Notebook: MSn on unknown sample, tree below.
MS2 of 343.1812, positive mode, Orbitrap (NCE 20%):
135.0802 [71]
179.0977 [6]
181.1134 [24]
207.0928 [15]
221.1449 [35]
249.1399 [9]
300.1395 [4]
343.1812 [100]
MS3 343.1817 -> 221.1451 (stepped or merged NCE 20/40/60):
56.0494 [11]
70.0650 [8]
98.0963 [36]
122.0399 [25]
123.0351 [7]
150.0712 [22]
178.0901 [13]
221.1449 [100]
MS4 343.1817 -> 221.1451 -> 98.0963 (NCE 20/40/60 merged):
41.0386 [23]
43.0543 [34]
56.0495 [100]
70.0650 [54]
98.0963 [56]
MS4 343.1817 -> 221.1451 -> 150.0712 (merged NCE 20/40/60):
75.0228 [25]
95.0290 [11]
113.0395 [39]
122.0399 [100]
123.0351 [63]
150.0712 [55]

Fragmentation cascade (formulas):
C20H24FN2O2+ -(C7H6O2)-> C13H18FN2+ -(C7H6FN)-> C6H12N+
C20H24FN2O2+ -(C7H6O2)-> C13H18FN2+ -(C4H9N)-> C9H9FN+
adduct	[M+H]+
formula	C20H23FN2O2
smiles	C1CN(C(=O)C(CC)Oc2ccccc2)CCN1c1ccc(F)cc1
